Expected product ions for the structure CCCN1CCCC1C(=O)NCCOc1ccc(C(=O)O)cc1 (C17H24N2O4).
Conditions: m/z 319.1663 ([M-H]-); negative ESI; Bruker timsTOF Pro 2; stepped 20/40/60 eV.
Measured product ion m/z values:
92.0268:182 93.0351:999 137.0243:939 319.1675:644
